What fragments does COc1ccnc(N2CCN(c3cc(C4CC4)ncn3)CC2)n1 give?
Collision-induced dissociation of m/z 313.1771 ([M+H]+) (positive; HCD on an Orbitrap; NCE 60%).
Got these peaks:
over 30% | 178.097 [C9H12N3O+]
5 to 30% | 109.039 [C5H5N2O+] / 135.091 / 138.066 [C6H8N3O+] / 150.103 [C8H12N3+] / 152.082 [C7H10N3O+] / 162.102 [C9H12N3+]
up to 5% | 68.049 [C4H6N+] / 83.060 [C4H7N2+] / 95.060 / 96.044 / 109.076 / 118.065 / 122.071 [C6H8N3+] / 134.084 [C8H10N2+] / 137.071 [C7H9N2O+] / 163.074 [C8H9N3O+] / 179.093 [C8H11N4O+]
